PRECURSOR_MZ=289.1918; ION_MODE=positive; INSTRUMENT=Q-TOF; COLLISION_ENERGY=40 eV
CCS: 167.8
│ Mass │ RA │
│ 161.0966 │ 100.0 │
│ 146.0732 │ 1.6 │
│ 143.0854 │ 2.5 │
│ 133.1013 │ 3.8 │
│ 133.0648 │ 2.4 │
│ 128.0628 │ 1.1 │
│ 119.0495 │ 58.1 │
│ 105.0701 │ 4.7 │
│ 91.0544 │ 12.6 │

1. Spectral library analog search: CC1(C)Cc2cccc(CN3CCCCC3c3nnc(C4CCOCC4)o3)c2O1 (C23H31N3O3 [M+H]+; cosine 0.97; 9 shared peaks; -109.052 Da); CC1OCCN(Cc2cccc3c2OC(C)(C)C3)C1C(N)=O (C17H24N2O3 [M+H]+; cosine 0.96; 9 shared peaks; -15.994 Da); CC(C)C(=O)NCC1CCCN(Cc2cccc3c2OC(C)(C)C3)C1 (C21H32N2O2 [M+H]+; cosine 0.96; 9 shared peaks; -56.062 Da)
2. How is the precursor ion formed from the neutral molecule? [M+H]+
3. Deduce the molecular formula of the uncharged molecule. C17H24N2O2
4. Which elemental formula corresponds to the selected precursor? C17H25N2O2+
5. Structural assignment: CC1(C)Cc2cccc(CN3CCCC(C(N)=O)C3)c2O1
